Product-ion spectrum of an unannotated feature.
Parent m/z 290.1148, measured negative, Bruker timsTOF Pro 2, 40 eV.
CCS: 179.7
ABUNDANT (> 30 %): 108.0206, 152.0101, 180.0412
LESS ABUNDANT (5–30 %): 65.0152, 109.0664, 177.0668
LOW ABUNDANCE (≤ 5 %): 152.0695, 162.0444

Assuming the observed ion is [M-H]-, M is 290.1148 + 1.0073 = 291.1221 Da.
Elemental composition C14H17N3O4 (+0.6 ppm, RDBE 8), picked from 24 formulas within 10 ppm.
Reading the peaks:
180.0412 C7H6N3O3-, loss of C7H10O
152.0101 C5H2N3O3-, loss of C9H14O
109.0664 C7H9O-, loss of C7H7N3O3
108.0206 C4H2N3O-, loss of C10H14O3
65.0152 C3HN2-, loss of C11H15NO4
Record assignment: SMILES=CCOC(=O)c1cc(NC(=O)c2cc(C)c(CC)o2)[nH]n1; formula=C14H17N3O4
